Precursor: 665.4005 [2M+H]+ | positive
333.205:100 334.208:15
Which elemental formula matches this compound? C16H24N6O2. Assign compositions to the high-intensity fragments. 333.205 C16H25N6O2+. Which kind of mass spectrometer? Bruker timsTOF Pro 2. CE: 20 eV. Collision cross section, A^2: 253.8.
